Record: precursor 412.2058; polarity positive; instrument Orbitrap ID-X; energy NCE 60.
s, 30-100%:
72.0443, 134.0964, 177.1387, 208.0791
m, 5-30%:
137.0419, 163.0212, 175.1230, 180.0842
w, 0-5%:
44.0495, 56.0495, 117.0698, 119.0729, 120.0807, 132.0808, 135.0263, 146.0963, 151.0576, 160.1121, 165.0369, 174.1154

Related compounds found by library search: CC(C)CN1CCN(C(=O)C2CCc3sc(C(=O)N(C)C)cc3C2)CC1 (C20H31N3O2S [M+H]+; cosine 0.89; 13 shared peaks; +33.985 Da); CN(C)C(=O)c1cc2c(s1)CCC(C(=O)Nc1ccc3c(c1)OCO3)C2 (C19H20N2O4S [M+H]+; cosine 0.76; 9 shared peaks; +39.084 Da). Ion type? [M+H]+. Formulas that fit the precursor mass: C23H29N3O2S (+1.2 ppm), C14H29F4N3O6 (-1.8 ppm), C18H30ClN7S (+3.2 ppm); 46 CHNOPSFCl formulas within 5 ppm. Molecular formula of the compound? C23H29N3O2S. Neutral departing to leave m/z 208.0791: C12H16N2O. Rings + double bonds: 11. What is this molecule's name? N,N-DIMETHYL-5-[4-(3-METHYLPHENYL)PIPERAZINE-1-CARBONYL]-4,5,6,7-TETRAHYDRO-1-BENZOTHIOPHENE-2-CARBOXAMIDE. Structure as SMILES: c1ccc(C)cc1N1CCN(C(=O)C2CCc3sc(C(=O)N(C)C)cc3C2)CC1.
